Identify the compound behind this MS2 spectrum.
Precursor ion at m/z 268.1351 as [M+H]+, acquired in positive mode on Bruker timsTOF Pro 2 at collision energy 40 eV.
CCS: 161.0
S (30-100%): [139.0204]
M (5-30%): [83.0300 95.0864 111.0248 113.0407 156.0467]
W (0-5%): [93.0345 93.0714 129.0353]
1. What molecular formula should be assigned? C14H18FNO3
2. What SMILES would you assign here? c1(O)cc(C(=O)NC2CCCCC2CO)ccc1F
